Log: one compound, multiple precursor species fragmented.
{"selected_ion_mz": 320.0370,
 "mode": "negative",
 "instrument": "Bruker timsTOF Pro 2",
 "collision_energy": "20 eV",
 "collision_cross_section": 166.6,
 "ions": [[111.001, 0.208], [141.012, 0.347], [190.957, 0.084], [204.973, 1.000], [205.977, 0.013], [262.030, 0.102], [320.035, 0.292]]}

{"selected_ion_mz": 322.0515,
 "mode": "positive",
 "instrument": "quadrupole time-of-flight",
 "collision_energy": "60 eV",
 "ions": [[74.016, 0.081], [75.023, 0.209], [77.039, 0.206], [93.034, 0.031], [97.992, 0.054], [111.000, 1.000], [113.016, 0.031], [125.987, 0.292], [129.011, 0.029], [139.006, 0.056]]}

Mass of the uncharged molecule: 321.0443 from 320.0370 as [M-H]-, 321.0442 from 322.0515 as [M+H]+.
{"formula": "C12H16ClNO5S", "fragments": "from the [M+H]+ precursor, 113.016 C6H6Cl+; 111.000 C6H4Cl+; 77.039 C6H5+; 75.023 C6H3+; 74.016 C6H2+", "smiles": "CCCN(CC(=O)O)S(=O)(=O)c1cc(Cl)ccc1OC"}
